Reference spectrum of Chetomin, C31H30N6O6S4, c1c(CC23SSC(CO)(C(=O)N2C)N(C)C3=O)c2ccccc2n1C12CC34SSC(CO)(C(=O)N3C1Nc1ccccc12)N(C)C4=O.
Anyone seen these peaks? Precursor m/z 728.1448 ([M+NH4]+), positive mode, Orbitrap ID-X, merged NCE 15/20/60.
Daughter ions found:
data = [
    (72.0441,29,"C3H6NO+"),
    (96.0442,17),
    (98.0599,14),
    (127.0865,14,"C6H11N2O+"),
    (154.0738,55,"C7H10N2O2+"),
    (155.0816,25,"C7H11N2O2+"),
    (183.0767,56,"C8H11N2O3+"),
    (228.1141,30),
    (266.0934,14,"C15H12N3O2+"),
    (284.1033,34),
    (298.1190,83),
    (299.1265,15),
    (300.1346,50),
    (330.0915,13),
    (348.0471,100,"C15H14N3O3S2+"),
    (364.0784,37,"C16H18N3O3S2+")
]
